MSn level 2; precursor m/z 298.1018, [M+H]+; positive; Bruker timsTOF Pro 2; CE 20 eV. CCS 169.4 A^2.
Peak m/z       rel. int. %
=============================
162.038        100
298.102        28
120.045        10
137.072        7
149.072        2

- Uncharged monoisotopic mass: 297.0936
- Write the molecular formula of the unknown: C16H15N3OS
- Top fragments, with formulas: 162.038 C9H8NS+, 137.072 C7H9N2O+, 120.045 C7H6NO+
- What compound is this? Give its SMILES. Cc1ncccc1C(=O)NCCc1nc2ccccc2s1
- Name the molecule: N-[2-(1,3-benzothiazol-2-yl)ethyl]-2-methylpyridine-3-carboxamide
